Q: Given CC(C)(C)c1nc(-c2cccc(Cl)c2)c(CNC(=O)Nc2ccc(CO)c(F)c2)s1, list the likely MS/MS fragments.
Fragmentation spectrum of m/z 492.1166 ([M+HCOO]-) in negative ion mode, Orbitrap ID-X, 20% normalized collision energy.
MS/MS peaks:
140.0514 63 C7H7FNO-
221.9777 17
305.0505 54
446.1087 100
